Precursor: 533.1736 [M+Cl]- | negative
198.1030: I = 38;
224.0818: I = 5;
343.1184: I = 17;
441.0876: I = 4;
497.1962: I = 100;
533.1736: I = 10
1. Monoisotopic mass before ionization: 498.2056
2. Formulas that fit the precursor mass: C32H26N4O2 (-2.8 ppm), C25H26N10S (-4.1 ppm), C35H30OS (+4.9 ppm); 162 CHNOPSFCl formulas within 5 ppm
3. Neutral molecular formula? C32H26N4O2
4. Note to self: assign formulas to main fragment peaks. 497.1962 C32H25N4O2-; 343.1184 C20H15N4O2-; 198.1030 C12H12N3-
5. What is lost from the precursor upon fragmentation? ClH (hydrogen chloride) to 497.1962
6. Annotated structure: O=C(c1ccc(NC(=O)c2ccccc2-c2ccccc2)cc1)N1CCc2[nH]c(C)nc2-c2ccccc21
7. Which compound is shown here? Conivaptan
8. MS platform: Orbitrap ID-X
9. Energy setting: NCE 15/20/60 merged
